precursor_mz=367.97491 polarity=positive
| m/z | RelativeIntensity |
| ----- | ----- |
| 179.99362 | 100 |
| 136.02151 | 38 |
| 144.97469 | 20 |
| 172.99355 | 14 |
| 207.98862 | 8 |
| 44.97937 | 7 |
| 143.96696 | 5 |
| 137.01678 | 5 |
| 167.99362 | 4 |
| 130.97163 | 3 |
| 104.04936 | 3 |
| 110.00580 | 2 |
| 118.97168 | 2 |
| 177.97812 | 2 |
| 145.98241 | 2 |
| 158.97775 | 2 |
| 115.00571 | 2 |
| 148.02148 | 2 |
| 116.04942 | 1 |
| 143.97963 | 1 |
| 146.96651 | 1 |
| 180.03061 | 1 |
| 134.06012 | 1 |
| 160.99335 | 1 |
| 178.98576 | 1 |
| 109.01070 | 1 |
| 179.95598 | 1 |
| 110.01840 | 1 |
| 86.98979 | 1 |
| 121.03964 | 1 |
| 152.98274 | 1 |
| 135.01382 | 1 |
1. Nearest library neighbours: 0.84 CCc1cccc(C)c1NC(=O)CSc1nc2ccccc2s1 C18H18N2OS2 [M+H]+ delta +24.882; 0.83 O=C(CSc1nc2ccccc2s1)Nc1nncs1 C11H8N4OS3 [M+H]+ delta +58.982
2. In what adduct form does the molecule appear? [M+H]+
3. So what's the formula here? C14H10ClN3OS3
4. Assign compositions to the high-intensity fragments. 207.98862 C9H6NOS2+; 179.99362 C8H6NS2+; 172.99355 C6H6ClN2S+; 167.99362 C7H6NS2+; 143.96696 C5H3ClNS+; 137.01678 C6H5N2S+; 136.02151 C7H6NS+; 44.97937 CHS+
5. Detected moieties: amide; thioether; benzene ring; thiophene; thiazole; aryl chloride
6. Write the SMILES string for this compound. c1(Cl)ccc(C=NNC(=O)CSc2nc3ccccc3s2)s1
7. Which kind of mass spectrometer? Orbitrap ID-X
8. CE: NCE 60
